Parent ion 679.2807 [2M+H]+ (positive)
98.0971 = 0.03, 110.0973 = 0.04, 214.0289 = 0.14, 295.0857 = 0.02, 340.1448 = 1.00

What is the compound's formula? C14H21N5O3S. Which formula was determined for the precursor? C28H43N10O6S2+. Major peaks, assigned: 110.0973 C7H12N+, 98.0971 C6H12N+. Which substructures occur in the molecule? amide; tertiary amine; sulfonamide; piperidine; pyrrolidine; pyrazole. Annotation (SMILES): CN(C)C1C2CN(C(=O)c3cc4n(n3)CCN(C)S4(=O)=O)CC21. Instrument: Bruker timsTOF Pro 2. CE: stepped 20/40/60 eV. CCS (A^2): 251.9.
